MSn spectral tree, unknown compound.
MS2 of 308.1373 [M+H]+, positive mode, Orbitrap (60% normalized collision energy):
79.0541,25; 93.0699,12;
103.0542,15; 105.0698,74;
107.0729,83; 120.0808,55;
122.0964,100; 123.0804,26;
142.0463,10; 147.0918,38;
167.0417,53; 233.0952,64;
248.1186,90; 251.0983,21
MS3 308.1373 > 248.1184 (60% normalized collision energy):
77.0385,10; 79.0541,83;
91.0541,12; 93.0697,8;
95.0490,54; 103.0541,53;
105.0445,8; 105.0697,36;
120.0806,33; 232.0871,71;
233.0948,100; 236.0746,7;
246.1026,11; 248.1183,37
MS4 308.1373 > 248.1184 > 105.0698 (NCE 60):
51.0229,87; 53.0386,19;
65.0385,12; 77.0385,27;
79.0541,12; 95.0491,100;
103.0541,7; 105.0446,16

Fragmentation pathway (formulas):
C16H17F3N3+ -(F3H3)-> C16H14N3+ -(C8H5N3)-> C8H9+
1. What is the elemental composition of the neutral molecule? C16H16F3N3
2. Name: 1A-116
3. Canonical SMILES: Cc1cc(C)cc(NC(N)=Nc2ccccc2C(F)(F)F)c1
